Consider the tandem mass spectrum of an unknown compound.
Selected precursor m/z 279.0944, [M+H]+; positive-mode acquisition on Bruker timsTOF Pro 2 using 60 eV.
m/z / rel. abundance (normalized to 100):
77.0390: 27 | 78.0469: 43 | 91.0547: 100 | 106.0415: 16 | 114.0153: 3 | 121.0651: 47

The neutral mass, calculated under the [M+H]+ assumption, is 279.0944 - 1.0073 = 278.0871 Da.
formula_candidates=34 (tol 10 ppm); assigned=C14H12F2N2O2; error=+1.6 ppm; rdbe=9
Fragment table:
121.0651 C8H9O+, loss of C6H4F2N2O
106.0415 C7H6O+, loss of C7H7F2N2O
91.0547 C7H7+, loss of C7H6F2N2O2; benzyl/tropylium
78.0469 C6H6+, loss of C8H7F2N2O2
77.0390 C6H5+, loss of C8H8F2N2O2; phenyl
Structural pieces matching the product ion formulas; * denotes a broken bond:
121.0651 *Cc1cccc(OC)c1
106.0415 *c1cccc(OC)c1
91.0547 *Cc1cccc(*)c1
78.0469 *c1cccc(*)c1
Everything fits COc1cccc(CNC(=O)c2ncc(F)cc2F)c1, a C14H12F2N2O2 molecule.
